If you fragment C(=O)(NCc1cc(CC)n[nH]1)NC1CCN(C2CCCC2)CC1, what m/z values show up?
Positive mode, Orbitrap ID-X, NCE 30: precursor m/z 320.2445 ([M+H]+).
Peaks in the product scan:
      m/e    Int. % annotation
   84.081         2   C5H10N+
  109.076         9   C6H9N2+
  126.103         8  C6H12N3+
  127.087         8 C6H11N2O+
  152.143         5  C10H18N+
  169.170         5 C10H21N2+
  195.149       100 C11H19N2O+
  320.244         2 C17H30N5O+
